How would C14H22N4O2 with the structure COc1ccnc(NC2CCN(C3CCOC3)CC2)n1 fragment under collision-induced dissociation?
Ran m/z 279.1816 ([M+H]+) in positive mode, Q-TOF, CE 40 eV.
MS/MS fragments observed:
s over 30% at m/z 154.1232 [C9H16NO+]; 96.0806 [C6H10N+]; 83.0732 [C5H9N+].
m 5 to 30% at m/z 192.1127; 164.0821 [C8H10N3O+]; 126.0916 [C7H12NO+]; 111.1045 [C7H13N+]; 100.0757 [C5H10NO+]; 93.0698 [C7H9+]; 84.0811 [C5H10N+]; 82.0658 [C5H8N+].
CCS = 161.8
